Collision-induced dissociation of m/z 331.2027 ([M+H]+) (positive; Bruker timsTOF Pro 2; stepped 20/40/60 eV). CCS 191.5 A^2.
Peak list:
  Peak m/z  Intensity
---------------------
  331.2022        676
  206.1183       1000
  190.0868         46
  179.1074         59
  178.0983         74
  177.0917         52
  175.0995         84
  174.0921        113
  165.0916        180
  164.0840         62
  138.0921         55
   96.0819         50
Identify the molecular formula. C19H26N2O3. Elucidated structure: COc1cc2c(cc1OC)CN(Cc1ncc(C(C)(C)C)o1)CC2.
